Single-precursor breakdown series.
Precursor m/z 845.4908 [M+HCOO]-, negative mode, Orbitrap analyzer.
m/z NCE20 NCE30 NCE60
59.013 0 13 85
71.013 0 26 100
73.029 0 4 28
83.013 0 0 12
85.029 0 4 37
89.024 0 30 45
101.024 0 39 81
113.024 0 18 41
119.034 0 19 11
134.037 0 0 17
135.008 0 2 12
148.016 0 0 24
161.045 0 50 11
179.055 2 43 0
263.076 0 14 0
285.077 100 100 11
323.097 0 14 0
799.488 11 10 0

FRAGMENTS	799.488 C42H71O14-, 323.097 C12H19O10-, 263.076 C10H15O8-, 179.055 C6H11O6-, 161.045 C6H9O5-, 119.034 C4H7O4-, 113.024 C5H5O3-, 101.024 C4H5O3-
FORMULA	C42H72O14
SMILES	CC(CCC(OC1OC(COC2OC(CO)C(O)C(O)C2O)C(O)C(O)C1O)C(C)(C)O)C1CCC2(C)C3CC=C4C(CCC(O)C4(C)C)C3(C)C(O)CC12C
NAME	Mogroside IIA1
